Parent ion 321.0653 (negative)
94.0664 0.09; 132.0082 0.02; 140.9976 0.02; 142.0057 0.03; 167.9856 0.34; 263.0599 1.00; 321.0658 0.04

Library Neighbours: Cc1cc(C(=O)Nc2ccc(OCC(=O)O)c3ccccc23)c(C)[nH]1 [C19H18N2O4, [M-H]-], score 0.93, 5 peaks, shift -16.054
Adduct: [M-H]-
Formula: C15H15ClN2O4
Smiles: Cc1cc(C(=O)Nc2ccc(OCC(=O)O)c(Cl)c2)c(C)[nH]1
Instrument: Bruker timsTOF Pro 2
Collision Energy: 20/40/60 eV combined
Ccs: 164.4
